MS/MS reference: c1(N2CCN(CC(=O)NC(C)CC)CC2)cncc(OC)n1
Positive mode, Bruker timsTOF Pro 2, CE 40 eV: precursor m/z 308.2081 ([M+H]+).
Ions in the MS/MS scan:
| m/z | rel. int. | ion |
|---|---|---|
| 82.0658 | 13 | C5H8N+ |
| 97.0761 | 2 | C5H9N2+ |
| 98.0844 | 11 | C5H10N2+ |
| 108.0688 | 6 | C6H8N2+ |
| 109.0401 | 4 | C5H5N2O+ |
| 109.0640 | 2 |  |
| 126.0668 | 5 | C5H8N3O+ |
| 137.0595 | 16 |  |
| 150.0668 | 7 | C7H8N3O+ |
| 152.0825 | 51 | C7H10N3O+ |
| 163.0748 | 23 |  |
| 164.0820 | 24 | C8H10N3O+ |
| 176.0830 | 7 | C9H10N3O+ |
| 177.0781 | 16 | C8H9N4O+ |
| 178.0982 | 54 | C9H12N3O+ |
| 179.0969 | 10 |  |
| 191.0934 | 3 | C9H11N4O+ |
| 192.1013 | 100 |  |
| 207.1247 | 67 | C10H15N4O+ |
